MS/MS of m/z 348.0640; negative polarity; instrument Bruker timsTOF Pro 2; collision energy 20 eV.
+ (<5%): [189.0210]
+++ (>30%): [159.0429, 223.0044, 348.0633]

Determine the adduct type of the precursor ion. [M-H]-. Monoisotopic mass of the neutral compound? 349.0708. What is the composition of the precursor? C13H13F3N3O3S-. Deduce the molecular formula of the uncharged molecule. C13H14F3N3O3S. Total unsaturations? 7. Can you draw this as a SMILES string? CCCn1c(O)nnc1S(=O)(=O)Cc1cccc(C(F)(F)F)c1.
